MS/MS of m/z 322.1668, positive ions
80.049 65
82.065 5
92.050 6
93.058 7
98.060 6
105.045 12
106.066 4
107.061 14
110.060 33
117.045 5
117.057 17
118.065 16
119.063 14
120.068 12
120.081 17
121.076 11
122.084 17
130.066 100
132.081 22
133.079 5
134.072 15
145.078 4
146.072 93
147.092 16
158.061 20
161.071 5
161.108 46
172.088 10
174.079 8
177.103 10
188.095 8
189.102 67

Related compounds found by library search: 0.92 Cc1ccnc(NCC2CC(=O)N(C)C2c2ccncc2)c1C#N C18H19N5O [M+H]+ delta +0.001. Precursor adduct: [M+H]+. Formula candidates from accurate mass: C18H19N5O (+1.8 ppm), C15H23N5OS (-8.7 ppm), C16H29Cl2NO (-9.6 ppm); 27 CHNOPSFCl formulas within 10 ppm. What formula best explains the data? C18H19N5O. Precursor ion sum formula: C18H20N5O+. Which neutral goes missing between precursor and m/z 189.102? C7H7N3. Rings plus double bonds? 12. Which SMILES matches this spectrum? CN1C(=O)CC(CNc2nc(C)ccc2C#N)C1c1ccncc1. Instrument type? Bruker timsTOF Pro 2. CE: 40 eV. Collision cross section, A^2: 181.1.
